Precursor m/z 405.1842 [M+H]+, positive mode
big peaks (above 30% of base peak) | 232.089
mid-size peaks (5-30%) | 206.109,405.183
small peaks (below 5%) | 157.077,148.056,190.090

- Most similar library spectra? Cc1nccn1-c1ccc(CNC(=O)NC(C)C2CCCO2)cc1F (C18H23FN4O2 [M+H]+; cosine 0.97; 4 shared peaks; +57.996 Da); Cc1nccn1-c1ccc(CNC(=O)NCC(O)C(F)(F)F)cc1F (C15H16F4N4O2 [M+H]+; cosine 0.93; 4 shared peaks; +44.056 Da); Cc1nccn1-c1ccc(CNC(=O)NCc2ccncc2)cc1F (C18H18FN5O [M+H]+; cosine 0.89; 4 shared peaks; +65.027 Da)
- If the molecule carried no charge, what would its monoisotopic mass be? 404.1761
- Give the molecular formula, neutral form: C22H21FN6O
- What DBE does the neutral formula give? 15
- Any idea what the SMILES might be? C(=O)(NCc1ccc(-c2ccn[nH]2)cc1)NCc1ccc(-n2ccnc2C)c(F)c1
- Instrument: Bruker timsTOF Pro 2
- CE: 40 eV
- CCS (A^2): 185.8
